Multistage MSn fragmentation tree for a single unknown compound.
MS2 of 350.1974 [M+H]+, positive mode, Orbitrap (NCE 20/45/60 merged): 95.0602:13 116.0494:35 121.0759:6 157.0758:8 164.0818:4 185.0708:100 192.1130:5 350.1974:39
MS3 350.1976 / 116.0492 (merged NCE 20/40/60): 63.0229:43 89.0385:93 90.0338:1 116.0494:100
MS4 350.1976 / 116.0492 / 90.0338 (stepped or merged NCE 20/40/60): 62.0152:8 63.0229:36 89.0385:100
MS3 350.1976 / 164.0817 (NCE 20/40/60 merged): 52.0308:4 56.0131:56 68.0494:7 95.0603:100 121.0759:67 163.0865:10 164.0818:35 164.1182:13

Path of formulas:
C20H24N5O+, minus C12H18N4O gives C8H6N+, minus C2H2 gives C6H4N+
C20H24N5O+, minus C12H14N2 gives C8H10N3O+
Determine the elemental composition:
C20H23N5O
In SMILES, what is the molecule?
Cn1nc(-c2ccccc2)cc1C(=O)N1CCC(c2ccnn2C)CC1
